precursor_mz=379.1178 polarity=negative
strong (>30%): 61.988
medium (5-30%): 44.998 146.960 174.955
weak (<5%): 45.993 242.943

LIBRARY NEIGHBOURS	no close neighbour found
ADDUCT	[M+HCOO]-
FORMULA	C16H19ClN4O2
GROUPS	amide; piperidine; pyrrolidine; pyrazole; aryl chloride
SMILES	Cc1noc(C)c1C(=O)N1C2CCC1CC(n1cc(Cl)cn1)C2
INSTRUMENT	Orbitrap ID-X
COLLISION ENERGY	NCE 15/20/60 merged
